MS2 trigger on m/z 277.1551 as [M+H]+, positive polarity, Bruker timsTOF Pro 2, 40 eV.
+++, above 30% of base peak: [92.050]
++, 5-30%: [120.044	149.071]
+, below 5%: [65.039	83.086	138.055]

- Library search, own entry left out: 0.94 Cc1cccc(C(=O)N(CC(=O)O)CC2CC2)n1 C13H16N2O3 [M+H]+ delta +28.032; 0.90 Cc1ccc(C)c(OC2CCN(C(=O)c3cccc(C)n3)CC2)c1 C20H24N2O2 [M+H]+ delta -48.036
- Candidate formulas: C15H20N2O3 (+1.6 ppm), C13H25O4P (-4.4 ppm), C10H20F4N2O2 (+6.3 ppm), C13H17FN6 (-7.4 ppm), C15H20F4 (-8.3 ppm); 13 CHNOPSFCl formulas within 10 ppm
- What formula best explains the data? C15H20N2O3
- Connectivity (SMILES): Cc1cccc(C(=O)N(CC(=O)O)C2CCCCC2)n1
